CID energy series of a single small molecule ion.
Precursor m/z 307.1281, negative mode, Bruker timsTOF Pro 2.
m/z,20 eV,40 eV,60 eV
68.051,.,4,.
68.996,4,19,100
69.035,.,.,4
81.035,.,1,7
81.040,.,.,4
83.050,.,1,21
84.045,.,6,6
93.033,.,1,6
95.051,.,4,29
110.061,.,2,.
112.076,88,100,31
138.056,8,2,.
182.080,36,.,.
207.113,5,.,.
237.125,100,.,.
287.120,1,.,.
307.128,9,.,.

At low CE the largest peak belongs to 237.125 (C12H17N2O3-); by high CE, 68.996 (CF3-) is largest.
Question: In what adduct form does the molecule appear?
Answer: [M-H]-
Question: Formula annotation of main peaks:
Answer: 237.125 C12H17N2O3-, 182.080 C7H11F3NO-, 112.076 C6H10NO-, 83.050 C5H7O-, 68.996 CF3-
Question: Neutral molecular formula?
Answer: C13H19F3N2O3
Question: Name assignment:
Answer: 4-hydroxy-N-[(1R,5S,6R)-3-oxabicyclo[3.1.0]hexan-6-yl]-4-(trifluoromethyl)azepane-1-carboxamide
Question: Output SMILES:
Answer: O=C(NC1C2COCC21)N1CCCC(O)(C(F)(F)F)CC1
